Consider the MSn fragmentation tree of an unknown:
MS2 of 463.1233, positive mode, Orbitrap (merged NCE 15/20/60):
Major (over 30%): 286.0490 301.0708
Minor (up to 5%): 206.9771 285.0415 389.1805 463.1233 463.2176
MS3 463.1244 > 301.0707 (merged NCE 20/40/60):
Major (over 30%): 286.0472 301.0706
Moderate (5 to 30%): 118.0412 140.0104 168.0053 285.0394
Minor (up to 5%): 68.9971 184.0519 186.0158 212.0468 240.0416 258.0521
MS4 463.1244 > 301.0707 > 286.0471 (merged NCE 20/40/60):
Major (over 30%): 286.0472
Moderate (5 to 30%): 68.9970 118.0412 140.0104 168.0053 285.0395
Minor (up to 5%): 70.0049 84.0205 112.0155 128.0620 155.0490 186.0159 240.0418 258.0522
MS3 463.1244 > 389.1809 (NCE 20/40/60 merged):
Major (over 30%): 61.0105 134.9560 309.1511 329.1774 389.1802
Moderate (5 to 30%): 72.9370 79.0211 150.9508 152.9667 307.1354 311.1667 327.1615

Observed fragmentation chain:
C22H23O11+ -(C6H10O5)-> C16H13O6+ -(CH3)-> C15H10O6+
1. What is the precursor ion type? [M+H]+
2. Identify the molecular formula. C22H22O11
3. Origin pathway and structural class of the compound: Shikimates and Phenylpropanoids; Isoflavonoids; Isoflavones
4. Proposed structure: COc1c(OC2OC(CO)C(O)C(O)C2O)cc2occ(-c3ccc(O)cc3)c(=O)c2c1O
5. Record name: Tectoridin
